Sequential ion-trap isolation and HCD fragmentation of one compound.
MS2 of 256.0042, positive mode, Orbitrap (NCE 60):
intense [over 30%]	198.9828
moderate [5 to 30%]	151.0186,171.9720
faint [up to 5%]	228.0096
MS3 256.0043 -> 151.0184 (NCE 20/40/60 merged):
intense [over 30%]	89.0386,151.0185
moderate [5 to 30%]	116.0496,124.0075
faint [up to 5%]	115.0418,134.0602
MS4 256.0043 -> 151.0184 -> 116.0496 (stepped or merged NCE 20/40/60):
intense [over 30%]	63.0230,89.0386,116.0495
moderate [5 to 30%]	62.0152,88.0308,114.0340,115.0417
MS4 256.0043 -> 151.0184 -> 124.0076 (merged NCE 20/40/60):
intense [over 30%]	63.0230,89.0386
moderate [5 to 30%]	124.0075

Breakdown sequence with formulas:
C10H8Cl2N3O+ -(C2H2ClN2O)-> C8H6ClN+ -(Cl)-> C8H6N+
C10H8Cl2N3O+ -(C2H2ClN2O)-> C8H6ClN+ -(CHN)-> C7H5Cl+
adduct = [M+H]+
formula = C10H7Cl2N3O
smiles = C12=NC(=O)CN1Cc1c(ccc(Cl)c1Cl)N2
name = anagrelide
